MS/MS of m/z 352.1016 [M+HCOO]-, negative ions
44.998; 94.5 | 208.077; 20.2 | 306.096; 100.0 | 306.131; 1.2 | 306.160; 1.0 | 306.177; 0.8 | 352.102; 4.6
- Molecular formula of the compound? C16H18FNO2S
- Neutral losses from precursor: CH2O2 (formic acid from the adduct) to 306.096
- Which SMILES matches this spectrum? CC(O)(CNC(=O)Cc1ccc(F)cc1)Cc1ccsc1
- MS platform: Orbitrap ID-X
- Collision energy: 15% (normalized)
